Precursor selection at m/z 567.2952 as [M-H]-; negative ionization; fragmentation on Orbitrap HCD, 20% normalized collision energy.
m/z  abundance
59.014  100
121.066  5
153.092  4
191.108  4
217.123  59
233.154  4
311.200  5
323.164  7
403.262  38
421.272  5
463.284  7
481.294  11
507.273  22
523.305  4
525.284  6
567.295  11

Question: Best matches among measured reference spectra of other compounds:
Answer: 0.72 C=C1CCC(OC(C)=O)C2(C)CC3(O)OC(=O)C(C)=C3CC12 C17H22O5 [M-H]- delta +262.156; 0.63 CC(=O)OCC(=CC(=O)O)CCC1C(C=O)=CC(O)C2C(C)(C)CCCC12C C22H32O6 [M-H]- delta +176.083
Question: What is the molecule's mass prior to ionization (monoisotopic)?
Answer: 568.3036
Question: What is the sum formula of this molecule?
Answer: C33H44O8
Question: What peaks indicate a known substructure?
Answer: 59.014 = acetate or sugar cross-ring ion
Question: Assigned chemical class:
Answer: Lipids and lipid-like molecules > Steroids and steroid derivatives > Steroid esters
Question: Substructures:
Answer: carboxylic acid, ester, ketone, steroid-type tetracycle, prenyl
Question: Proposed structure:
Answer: CC(=O)OC1CC2(C)C(CCC3C4(C)C=CC(=O)C(C)C4C(OC(C)=O)C(=O)C32C)C1=C(CCC=C(C)C)C(=O)O
Question: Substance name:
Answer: helvolic acid
Question: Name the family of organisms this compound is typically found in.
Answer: Trichocomaceae
